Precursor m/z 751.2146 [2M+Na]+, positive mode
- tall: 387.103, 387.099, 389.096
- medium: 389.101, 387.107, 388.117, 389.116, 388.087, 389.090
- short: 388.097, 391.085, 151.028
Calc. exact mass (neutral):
364.1125
Candidate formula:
C17H21ClN4OS
Ring/double-bond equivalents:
9
MS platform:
Bruker timsTOF Pro 2
Which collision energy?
40 eV
Collision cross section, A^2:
261.8
